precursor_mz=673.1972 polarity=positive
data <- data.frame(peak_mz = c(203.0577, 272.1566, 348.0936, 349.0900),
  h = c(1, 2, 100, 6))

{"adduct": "[2M+Na]+", "neutral_mass": "325.1038", "formula": "C15H14F3N3O2", "instrument": "Bruker timsTOF Pro 2", "collision_energy": "20/40/60 eV combined", "ccs": "253.2"}
